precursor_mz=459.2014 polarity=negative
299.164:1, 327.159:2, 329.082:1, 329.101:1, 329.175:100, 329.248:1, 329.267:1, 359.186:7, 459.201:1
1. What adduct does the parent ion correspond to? [M-H]-
2. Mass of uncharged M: 460.2097
3. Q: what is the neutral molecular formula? C25H32O8
4. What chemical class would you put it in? Pregnane steroids
5. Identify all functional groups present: carboxylic acid, ester, ketone, alcohol, steroid-type tetracycle
6. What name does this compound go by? Prednisolone hemisuccinate
7. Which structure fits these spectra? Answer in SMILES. CC12C=CC(=O)C=C1CCC1C2C(O)CC2(C)C1CCC2(O)C(=O)COC(=O)CCC(=O)O
8. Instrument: Orbitrap ID-X
9. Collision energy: 15% (normalized)
